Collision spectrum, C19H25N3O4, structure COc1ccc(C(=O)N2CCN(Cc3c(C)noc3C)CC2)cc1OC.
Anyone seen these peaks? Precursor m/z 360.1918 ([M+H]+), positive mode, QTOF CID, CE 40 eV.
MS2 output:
| mz | Relative % | Annotation |
| :--- | :--- | :--- |
| 68.050 | 5.9 | C4H6N+ |
| 77.039 | 3.8 | C6H5+ |
| 79.054 | 2.8 | C6H7+ |
| 94.042 | 2.2 |  |
| 109.066 | 3.1 | C7H9O+ |
| 110.061 | 7.9 | C6H8NO+ |
| 122.037 | 3.8 |  |
| 137.061 | 14.4 | C8H9O2+ |
| 165.056 | 100.0 | C9H9O3+ |
Ion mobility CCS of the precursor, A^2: 193.6
